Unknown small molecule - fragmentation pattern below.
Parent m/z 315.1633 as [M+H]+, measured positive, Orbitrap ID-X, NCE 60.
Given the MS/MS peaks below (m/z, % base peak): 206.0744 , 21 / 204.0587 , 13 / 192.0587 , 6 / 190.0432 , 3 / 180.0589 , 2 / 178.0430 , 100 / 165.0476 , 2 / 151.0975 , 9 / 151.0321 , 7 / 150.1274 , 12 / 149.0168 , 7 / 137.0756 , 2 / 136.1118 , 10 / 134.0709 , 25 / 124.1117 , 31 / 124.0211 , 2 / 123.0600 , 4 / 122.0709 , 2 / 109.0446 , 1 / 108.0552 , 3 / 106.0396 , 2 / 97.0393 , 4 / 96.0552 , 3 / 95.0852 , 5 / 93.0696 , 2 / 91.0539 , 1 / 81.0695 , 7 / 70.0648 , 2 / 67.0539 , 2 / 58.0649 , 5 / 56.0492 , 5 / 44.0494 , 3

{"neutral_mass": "314.1565", "precursor_ion": "C17H23N4S+", "formula": "C17H22N4S", "rdbe": "9", "smiles": "Cc1csc2c(N3CC(N4CC5CCCC5C4)C3)ncnc12"}
